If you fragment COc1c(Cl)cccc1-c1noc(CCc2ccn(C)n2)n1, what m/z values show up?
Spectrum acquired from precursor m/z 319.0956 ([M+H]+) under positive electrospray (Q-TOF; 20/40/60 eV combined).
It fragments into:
95.061 100
109.076 47
137.072 97
319.096 15
